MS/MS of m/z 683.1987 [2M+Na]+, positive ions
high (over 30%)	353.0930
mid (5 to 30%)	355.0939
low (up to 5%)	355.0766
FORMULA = C17H18N2O3S
INSTRUMENT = Bruker timsTOF Pro 2
COLLISION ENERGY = 40 eV
CCS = 261.1
